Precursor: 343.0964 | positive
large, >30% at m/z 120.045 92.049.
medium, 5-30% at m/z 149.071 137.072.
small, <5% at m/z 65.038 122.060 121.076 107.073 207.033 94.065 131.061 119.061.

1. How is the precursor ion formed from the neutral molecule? [M+H]+
2. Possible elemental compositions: C17H15ClN4O2 (+2.3 ppm), C12H20FO8P (+3.3 ppm), C15H16F6S (+4.2 ppm), C10H17F3N6S2 (-5.0 ppm); 101 CHNOPSFCl formulas within 10 ppm
3. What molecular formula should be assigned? C17H15ClN4O2
4. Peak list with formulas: 149.071 C8H9N2O+, 137.072 C7H9N2O+, 120.045 C7H6NO+, 92.049 C6H6N+
5. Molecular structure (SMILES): Cc1ccc(C(=O)NCCc2nc(-c3cccc(Cl)c3)no2)cn1
6. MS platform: Bruker timsTOF Pro 2
7. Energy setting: 40 eV
8. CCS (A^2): 175.9
